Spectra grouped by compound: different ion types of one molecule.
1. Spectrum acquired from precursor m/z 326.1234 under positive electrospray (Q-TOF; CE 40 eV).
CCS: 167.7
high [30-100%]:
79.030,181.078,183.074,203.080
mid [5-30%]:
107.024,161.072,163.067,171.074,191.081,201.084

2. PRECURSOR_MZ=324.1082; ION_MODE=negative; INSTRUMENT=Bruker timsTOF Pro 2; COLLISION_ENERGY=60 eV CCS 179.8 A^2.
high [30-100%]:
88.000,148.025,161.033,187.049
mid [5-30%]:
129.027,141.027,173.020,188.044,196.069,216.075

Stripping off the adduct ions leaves 325.1161 from 326.1234 as [M+H]+, 325.1155 from 324.1082 as [M-H]-.
formula	C14H14F3N5O
fragments	from the [M-H]- precursor, 216.075 C9H9F3N3-; 196.069 C9H8F2N3-; 188.044 C7H5F3N3-; 187.049 C8H6F3N2-; 161.033 C6H4F3N2-
smiles	O=C(c1cnccn1)N1CCCC(c2ncc(C(F)(F)F)[nH]2)C1
